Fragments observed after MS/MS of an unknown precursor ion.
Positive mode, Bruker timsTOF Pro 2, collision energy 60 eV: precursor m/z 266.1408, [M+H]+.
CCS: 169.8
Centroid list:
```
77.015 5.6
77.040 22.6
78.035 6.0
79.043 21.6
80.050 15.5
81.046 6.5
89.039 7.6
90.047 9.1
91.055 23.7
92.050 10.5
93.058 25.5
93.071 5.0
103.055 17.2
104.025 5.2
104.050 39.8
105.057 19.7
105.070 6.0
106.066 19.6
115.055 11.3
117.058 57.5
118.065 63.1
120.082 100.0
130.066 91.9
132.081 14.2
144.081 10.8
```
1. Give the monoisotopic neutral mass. 265.1327
2. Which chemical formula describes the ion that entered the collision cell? C15H16N5+
3. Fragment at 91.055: C7H7+
4. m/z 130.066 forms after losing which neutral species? C6H8N4
5. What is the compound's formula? C15H15N5
6. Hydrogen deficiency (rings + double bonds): 11
7. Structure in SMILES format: c1(N2CCCC(c3ccncc3)C2)cc(C#N)ncn1
